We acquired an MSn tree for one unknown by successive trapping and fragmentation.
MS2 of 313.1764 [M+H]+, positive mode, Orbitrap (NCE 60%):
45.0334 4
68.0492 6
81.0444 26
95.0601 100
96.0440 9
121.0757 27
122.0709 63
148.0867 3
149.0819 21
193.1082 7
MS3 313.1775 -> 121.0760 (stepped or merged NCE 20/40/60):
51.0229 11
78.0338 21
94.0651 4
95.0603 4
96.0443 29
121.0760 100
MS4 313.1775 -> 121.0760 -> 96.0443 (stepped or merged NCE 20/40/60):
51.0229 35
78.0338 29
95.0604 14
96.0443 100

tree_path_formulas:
C16H21N6O+ -(C9H12N4O)-> C7H9N2+
Question: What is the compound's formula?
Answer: C16H20N6O
Question: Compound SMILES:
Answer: C1CN(c2ccccn2)CCN1C(=O)c1cc(C)nc(NC)n1
